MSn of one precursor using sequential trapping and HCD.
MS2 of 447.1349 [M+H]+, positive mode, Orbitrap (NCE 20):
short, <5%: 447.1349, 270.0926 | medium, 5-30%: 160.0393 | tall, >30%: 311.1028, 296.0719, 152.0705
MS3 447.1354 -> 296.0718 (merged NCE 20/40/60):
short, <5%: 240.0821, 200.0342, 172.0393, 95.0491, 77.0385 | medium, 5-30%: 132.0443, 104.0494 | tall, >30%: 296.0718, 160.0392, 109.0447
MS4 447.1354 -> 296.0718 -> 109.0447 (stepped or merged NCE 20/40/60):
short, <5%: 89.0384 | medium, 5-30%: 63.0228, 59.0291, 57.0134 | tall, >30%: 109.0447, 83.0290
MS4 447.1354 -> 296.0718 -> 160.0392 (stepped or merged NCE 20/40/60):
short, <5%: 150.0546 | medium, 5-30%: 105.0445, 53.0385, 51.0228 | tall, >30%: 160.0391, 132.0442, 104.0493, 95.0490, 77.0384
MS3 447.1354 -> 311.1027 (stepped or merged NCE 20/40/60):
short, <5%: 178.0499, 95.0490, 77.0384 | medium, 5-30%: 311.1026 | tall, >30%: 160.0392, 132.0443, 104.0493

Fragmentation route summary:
C25H20FN2O5+ -(C8H9NO2)-> C17H11FNO3+ -(C10H5NO3)-> C7H6F+
C25H20FN2O5+ -(C8H9NO2)-> C17H11FNO3+ -(C8H5FO)-> C9H6NO2+
C25H20FN2O5+ -(C8H5FO)-> C17H15N2O4+
Q: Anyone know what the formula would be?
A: C25H19FN2O5
Q: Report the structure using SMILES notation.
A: c12ccccc1oc(C(=O)Nc1ccc3c(c1)OCCO3)c2NC(=O)Cc1ccc(F)cc1
